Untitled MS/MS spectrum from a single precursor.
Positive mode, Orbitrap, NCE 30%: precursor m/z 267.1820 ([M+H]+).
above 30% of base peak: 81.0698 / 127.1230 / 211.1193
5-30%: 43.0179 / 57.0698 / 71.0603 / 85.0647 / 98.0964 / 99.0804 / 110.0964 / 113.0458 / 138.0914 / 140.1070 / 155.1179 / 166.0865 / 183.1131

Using [M+H]+, the arithmetic 267.1820 - 1.0073 gives 266.1747 Da for M.
For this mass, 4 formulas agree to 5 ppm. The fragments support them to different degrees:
C13H22N4O2 +1.7 ppm, 100%
C10H23FN4O3 -2.6 ppm, 37%
C11H27N2O3P -4.5 ppm, 37%
C8H23ClN8 +4.9 ppm, 23%
Record: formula C13H22N4O2; mass accuracy +1.7 ppm; RDBE 5; chosen by fragment support.
Given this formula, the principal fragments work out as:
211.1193 C9H15N4O2+, loss of butene (C4H8)
113.0458 C3H5N4O+, loss of C10H18O
98.0964 C6H12N+, loss of C7H11N3O2
81.0698 C6H9+, loss of C7H14N4O2
57.0698 C4H9+, loss of C9H14N4O2; butyl cation
The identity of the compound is O=C(NCC1CCCCO1)c1cn(C(C)(C)C)nn1, formula C13H22N4O2.
Exact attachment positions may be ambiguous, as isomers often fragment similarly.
